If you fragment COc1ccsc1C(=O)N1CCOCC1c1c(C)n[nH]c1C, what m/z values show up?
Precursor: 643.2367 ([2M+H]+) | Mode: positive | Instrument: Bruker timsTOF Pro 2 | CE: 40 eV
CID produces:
322.1220 | 100 = C15H20N3O3S+
141.0012 | 64 = C6H5O2S+
184.0435 | 36 = C8H10NO2S+
226.0543 | 17 = C10H12NO3S+
CCS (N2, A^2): 242.7
